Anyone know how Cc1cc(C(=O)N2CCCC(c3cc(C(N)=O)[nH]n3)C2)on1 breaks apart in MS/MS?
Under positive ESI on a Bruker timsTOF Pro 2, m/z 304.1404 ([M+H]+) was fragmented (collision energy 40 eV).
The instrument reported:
mid-size peaks (5-30%)	77.0389 79.0545 103.0546 120.0817 [C8H10N+] 121.0761 [C7H9N2+] 148.0758 [C9H10NO+] 149.0727 [C8H9N2O+] 176.0797 246.0880
big peaks (above 30% of base peak)	82.0289 [C4H4NO+] 110.0240 [C5H4NO2+] 161.0721 [C9H9N2O+] 178.0987 [C9H12N3O+] 204.0778 [C10H10N3O2+] 287.1144 [C14H15N4O3+]
CCS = 172.2
